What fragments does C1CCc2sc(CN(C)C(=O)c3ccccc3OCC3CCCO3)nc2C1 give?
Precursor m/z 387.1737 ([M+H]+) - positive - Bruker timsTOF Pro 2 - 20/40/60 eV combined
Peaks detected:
abundant (above 30% of base peak): 83.0494 / 152.0533 / 236.1288 / 387.1746 | less abundant (5-30%): 87.0442 / 111.0265 / 121.0285 / 123.0444 / 135.0446 / 154.0498 / 159.0446 / 187.0758 / 205.0862 | low abundance (below 5%): 77.0390 / 91.0545 / 95.0494 / 131.0497 / 131.0858 / 145.0650 / 159.0807
CCS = 187.8
